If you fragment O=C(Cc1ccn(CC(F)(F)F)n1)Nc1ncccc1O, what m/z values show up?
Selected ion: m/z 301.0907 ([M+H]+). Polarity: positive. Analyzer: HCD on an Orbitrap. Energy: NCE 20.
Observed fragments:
strong (>30%): 111.0550 [C5H7N2O+]
medium (5-30%): 283.0801 [C12H10F3N4O+] 301.0906 [C12H12F3N4O2+]
weak (<5%): 143.0369 181.0582 191.0428 [C7H6F3N2O+]
